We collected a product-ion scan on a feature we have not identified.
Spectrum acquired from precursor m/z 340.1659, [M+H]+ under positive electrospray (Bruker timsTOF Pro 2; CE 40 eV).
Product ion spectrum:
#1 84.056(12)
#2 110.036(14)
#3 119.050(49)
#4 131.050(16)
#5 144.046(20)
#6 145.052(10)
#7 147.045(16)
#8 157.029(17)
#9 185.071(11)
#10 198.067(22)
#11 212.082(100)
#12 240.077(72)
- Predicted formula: C19H21N3O3
- Structure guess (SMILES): O=C1OC(C(=O)Nc2ccnn2C2CCCCC2)Cc2ccccc21
- Identify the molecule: N-(1-cyclohexyl-1H-pyrazol-5-yl)-1-oxo-3,4-dihydro-1H-2-benzopyran-3-carboxamide
